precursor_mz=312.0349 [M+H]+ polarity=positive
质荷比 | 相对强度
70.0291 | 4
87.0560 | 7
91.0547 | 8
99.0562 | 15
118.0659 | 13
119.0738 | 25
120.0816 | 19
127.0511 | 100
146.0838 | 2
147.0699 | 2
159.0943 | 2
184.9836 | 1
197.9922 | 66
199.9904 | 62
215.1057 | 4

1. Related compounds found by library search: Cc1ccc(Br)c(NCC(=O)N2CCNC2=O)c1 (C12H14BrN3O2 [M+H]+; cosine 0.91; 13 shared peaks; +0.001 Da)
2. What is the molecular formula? C12H14BrN3O2
3. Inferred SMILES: Cc1ccc(NCC(=O)N2CCNC2=O)c(Br)c1
4. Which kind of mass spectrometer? Bruker timsTOF Pro 2
5. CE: 40 eV
6. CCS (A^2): 160.6
